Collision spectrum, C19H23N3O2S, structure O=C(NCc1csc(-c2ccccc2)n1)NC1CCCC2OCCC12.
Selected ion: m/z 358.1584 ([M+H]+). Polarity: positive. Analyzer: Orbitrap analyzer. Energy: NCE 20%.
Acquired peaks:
mass_to_charge=142.1226; RelativeIntensity=3; assignment=C8H16NO+,
mass_to_charge=174.0371; RelativeIntensity=23; assignment=C10H8NS+,
mass_to_charge=191.0635; RelativeIntensity=100; assignment=C10H11N2S+,
mass_to_charge=217.0429; RelativeIntensity=12; assignment=C11H9N2OS+,
mass_to_charge=358.1570; RelativeIntensity=4; assignment=C19H24N3O2S+
